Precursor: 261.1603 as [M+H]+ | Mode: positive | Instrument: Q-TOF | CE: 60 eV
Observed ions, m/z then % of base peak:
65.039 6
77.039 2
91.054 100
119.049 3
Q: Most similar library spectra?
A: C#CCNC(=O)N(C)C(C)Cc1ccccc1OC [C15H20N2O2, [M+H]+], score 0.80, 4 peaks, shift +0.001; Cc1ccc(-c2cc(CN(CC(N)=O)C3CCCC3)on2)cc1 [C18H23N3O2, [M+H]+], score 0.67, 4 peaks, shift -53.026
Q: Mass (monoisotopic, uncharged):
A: 260.1525
Q: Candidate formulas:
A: C15H20N2O2 (+2.1 ppm), C14H25ClO2 (-4.9 ppm), C8H17FN8O (+8.0 ppm); 8 CHNOPSFCl formulas within 10 ppm
Q: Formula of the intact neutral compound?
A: C15H20N2O2
Q: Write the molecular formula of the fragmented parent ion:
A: C15H21N2O2+
Q: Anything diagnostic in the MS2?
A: 91.054 = benzyl/tropylium; 77.039 = phenyl
Q: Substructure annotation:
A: amide, secondary amine, benzene ring, piperazine
Q: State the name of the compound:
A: 1-(2,3-dihydro-1-benzofuran-2-carbonyl)-3,5-dimethylpiperazine
Q: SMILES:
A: CC1CN(C(=O)C2Cc3ccccc3O2)CC(C)N1
